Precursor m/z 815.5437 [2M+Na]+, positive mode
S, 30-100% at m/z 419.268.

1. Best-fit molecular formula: C25H36N2O2
2. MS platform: Bruker timsTOF Pro 2
3. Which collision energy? 60 eV
4. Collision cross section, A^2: 287.1
